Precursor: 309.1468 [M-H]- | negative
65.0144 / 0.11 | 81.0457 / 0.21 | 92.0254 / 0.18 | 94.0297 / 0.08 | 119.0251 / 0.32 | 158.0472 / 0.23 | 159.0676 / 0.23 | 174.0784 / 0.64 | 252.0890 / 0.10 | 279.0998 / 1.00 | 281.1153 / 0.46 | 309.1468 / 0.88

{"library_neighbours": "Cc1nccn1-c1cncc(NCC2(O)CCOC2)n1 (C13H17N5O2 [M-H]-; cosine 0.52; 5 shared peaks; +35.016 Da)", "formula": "C16H18N6O", "smiles": "CCOc1ccc(CNc2cc(-n3ccnc3C)ncn2)cn1", "instrument": "Orbitrap ID-X, MSn scans merged into one pseudo-MS2", "collision_energy": "merged NCE 20/40/45/60"}
